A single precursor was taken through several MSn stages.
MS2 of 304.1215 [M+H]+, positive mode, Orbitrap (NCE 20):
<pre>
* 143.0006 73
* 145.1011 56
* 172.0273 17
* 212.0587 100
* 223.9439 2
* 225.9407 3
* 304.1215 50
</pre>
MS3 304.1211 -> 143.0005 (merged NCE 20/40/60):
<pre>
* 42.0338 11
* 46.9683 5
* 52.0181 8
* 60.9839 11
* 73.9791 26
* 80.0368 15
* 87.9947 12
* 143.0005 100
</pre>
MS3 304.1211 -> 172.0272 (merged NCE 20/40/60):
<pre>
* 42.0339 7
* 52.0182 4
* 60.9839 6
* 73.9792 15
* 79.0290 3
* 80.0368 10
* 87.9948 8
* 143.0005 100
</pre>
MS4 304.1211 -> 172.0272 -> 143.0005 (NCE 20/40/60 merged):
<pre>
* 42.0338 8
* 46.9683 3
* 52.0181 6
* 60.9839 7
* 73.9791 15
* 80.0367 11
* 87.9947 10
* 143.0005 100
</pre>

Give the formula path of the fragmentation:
C16H19ClN3O+ -(C11H15N)-> C5H4ClN2O+
C16H19ClN3O+ -(C10H12)-> C6H7ClN3O+ -(CH3N)-> C5H4ClN2O+
formula	C16H18ClN3O
smiles	Cc1ccccc1C1CCCN1C(=O)c1c(Cl)cnn1C
name	4-CHLORO-1-METHYL-5-[2-(2-METHYLPHENYL)PYRROLIDINE-1-CARBONYL]-1H-PYRAZOLE
